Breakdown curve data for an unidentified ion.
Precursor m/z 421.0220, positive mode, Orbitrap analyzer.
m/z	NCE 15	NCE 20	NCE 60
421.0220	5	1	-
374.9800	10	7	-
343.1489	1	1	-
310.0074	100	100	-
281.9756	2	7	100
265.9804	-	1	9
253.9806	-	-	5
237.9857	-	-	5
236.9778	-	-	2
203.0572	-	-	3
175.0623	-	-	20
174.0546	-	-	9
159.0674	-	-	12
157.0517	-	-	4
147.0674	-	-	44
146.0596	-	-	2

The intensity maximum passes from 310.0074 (C13H13BrNO3+) at low energy to 281.9756 (C11H9BrNO3+) at high energy.
ADDUCT	[M+H]+
FRAGMENTS	374.9800 C16H12BrN2O2S+, 310.0074 C13H13BrNO3+, 281.9756 C11H9BrNO3+
FORMULA	C18H17BrN2O3S
SMILES	CCOC(=O)c1c(CSc2ccccn2)n(C)c2cc(Br)c(O)cc12
